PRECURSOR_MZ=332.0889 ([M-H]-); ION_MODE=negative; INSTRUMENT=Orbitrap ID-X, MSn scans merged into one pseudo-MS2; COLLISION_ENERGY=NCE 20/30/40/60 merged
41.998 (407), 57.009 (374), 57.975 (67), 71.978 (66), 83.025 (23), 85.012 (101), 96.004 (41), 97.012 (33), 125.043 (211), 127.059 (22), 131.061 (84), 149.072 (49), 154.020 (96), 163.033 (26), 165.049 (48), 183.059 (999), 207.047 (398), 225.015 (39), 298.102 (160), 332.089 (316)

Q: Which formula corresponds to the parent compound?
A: C16H19N3OS2
Q: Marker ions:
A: 41.998 = cyanate
Q: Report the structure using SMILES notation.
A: CCc1c(C(=O)NNC(=S)NCc2ccccc2)csc1C
